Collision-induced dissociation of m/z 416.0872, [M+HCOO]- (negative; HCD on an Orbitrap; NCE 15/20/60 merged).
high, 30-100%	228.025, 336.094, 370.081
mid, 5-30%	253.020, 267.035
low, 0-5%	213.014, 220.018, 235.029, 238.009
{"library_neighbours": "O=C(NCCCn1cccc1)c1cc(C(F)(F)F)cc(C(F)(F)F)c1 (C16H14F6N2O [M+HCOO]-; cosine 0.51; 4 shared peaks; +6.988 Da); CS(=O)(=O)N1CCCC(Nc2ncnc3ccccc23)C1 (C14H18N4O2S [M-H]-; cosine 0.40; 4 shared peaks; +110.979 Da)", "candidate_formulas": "C14H15F6N3S (-0.2 ppm), C12H12F3N9S (+0.4 ppm), C16H22ClN3OS2 (-0.8 ppm), C17H9N9O2 (+2.9 ppm), C11H17ClF3N7S (-4.5 ppm); 65 CHNOPSFCl formulas within 5 ppm", "formula": "C14H15F6N3S", "fragments": "370.081 C14H14F6N3S-", "groups": "secondary amine; aniline nitrogen; benzene ring; pyrrolidine; trifluoromethyl", "smiles": "FC(F)(F)c1cc(NC(=S)NCC2CCCN2)cc(C(F)(F)F)c1"}
